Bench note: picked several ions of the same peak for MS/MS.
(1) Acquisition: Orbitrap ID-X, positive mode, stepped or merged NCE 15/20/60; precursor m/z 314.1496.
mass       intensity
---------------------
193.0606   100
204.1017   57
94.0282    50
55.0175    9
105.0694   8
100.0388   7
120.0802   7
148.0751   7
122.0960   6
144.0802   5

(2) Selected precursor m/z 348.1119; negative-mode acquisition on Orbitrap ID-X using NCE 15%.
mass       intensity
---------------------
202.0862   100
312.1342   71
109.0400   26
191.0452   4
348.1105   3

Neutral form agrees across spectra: 313.1423 from 314.1496 as [M+H]+; 313.1425 from 348.1119 as [M+Cl]-.
- Which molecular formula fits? C17H19N3O3
- Top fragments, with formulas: from the [M+Cl]- precursor, 312.1342 C17H18N3O3-
- Suggested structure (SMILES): Cc1ccc(NC(=O)CCC(=O)NN=Cc2ccco2)c(C)c1
